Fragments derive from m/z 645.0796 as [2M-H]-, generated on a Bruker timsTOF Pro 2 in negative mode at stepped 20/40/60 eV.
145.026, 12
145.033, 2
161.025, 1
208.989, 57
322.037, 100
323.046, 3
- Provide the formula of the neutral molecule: C12H12F3NO4S
- What's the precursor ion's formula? C24H23F6N2O8S2-
- Output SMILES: O=C(O)C1CCCN1S(=O)(=O)c1cccc(C(F)(F)F)c1
